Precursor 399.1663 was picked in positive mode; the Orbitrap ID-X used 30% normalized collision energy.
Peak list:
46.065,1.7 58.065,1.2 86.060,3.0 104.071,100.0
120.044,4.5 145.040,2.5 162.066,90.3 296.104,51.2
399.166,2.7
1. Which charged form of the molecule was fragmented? [M+H]+
2. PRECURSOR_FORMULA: C20H23N4O5+
3. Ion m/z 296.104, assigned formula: C16H14N3O3+
4. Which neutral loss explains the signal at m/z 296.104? C4H9NO2
5. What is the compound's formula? C20H22N4O5
6. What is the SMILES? CN(C)C(=O)COC(=O)Cc1ccc(OC(=O)c2ccc(N=C(N)N)cc2)cc1
7. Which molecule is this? Camostat Mesilate
